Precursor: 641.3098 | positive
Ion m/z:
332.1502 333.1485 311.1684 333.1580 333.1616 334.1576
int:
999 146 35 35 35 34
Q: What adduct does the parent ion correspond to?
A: [2M+Na]+
Q: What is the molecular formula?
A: C17H19N5O
Q: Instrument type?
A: Bruker timsTOF Pro 2
Q: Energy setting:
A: 20/40/60 eV combined
Q: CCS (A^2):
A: 251.1
